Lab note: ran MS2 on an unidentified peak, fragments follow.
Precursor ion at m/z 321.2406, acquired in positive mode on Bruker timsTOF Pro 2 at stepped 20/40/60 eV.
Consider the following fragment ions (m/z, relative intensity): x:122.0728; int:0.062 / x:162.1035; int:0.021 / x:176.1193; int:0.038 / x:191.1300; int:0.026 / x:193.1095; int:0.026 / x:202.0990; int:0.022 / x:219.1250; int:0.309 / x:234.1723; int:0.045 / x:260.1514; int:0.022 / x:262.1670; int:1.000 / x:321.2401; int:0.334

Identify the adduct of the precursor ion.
[M+H]+
Formula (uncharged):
C16H28N6O
Candidate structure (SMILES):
CCN(C)C(=O)N1CCCC(c2cc(N3CCNCC3)[nH]n2)C1
